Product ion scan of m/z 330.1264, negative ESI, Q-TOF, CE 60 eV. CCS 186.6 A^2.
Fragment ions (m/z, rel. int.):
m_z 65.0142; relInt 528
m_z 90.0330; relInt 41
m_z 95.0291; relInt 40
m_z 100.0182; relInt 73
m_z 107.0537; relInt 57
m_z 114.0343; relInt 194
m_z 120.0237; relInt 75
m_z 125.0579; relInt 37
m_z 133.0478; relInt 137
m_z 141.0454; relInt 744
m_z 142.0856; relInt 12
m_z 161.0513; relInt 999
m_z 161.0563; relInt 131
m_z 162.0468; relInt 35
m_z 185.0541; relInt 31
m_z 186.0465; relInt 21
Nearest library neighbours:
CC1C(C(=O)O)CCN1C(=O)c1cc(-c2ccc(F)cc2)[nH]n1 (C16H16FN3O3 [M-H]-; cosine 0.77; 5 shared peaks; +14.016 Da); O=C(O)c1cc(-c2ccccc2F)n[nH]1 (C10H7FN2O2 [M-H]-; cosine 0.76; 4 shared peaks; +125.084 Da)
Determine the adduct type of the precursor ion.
[M-H]-
State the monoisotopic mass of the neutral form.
331.1332
Which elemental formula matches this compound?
C17H18FN3O3
Precursor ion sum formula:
C17H17FN3O3-
Top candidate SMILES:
O=C(NC1CCC(C(=O)O)CC1)c1cc(-c2ccccc2F)n[nH]1
